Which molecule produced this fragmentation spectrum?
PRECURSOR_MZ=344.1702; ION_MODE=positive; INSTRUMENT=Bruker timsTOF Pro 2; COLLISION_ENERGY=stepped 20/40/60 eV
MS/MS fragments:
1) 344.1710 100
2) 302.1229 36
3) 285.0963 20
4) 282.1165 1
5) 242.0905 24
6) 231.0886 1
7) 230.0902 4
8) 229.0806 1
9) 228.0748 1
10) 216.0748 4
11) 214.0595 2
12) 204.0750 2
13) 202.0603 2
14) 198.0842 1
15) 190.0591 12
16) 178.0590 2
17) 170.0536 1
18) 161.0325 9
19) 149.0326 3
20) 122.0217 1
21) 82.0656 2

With [M+H]+ as the ion type, we get M = 344.1702 - 1.0073 = 343.1629.
Mass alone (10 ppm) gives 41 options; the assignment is C15H20F3N5O, error +2.7 ppm, RDBE 7.
Sub-formulas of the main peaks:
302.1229 C12H15F3N5O+, loss of propene (C3H6)
285.0963 C12H12F3N4O+, loss of C3H9N
242.0905 C11H11F3N3+, loss of C4H10N2O
230.0902 C10H11F3N3+, loss of C5H10N2O
216.0748 C9H9F3N3+, loss of C6H12N2O
190.0591 C7H7F3N3+, loss of C8H14N2O
161.0325 C6H4F3N2+, loss of C9H17N3O
149.0326 C5H4F3N2+, loss of C10H17N3O
For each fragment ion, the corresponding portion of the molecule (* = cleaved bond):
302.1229 *N1C(=O)NC2CN(c3cc(C(F)(F)F)nc(C)n3)CCC21
285.0963 *C(=O)NC1CN(c2cc(C(F)(F)F)nc(C)n2)CCC1*
242.0905 *C1CCN(c2cc(C(F)(F)F)nc(C)n2)CC1*
216.0748 *CCN(C*)c1cc(C(F)(F)F)nc(C)n1
Assigned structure Cc1nc(N2CCC3C(C2)NC(=O)N3C(C)C)cc(C(F)(F)F)n1; molecular formula C15H20F3N5O.
A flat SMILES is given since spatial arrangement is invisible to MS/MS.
